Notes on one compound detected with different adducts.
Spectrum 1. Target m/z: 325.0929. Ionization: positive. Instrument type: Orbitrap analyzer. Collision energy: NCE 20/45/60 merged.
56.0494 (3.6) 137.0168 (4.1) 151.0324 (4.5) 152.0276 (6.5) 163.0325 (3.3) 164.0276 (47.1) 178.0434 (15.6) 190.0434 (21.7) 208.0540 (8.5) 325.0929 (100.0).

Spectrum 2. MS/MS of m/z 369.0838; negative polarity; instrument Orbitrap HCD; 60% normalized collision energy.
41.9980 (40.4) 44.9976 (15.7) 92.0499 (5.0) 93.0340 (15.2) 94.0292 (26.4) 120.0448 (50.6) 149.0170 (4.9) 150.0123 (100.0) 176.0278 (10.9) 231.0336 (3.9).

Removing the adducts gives 324.0856 from 325.0929 as [M+H]+; 324.0856 from 369.0838 as [M+HCOO]-.
What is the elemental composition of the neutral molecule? C14H14F2N4OS. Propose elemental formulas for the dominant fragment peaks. from the [M+H]+ precursor, 190.0434 C9H8N3S+; 178.0434 C8H8N3S+; 164.0276 C7H6N3S+; 152.0276 C6H6N3S+; 137.0168 C6H5N2S+. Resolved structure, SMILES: c1csc2c(N3CC(NC(=O)C4CC(F)(F)C4)C3)ncnc12.
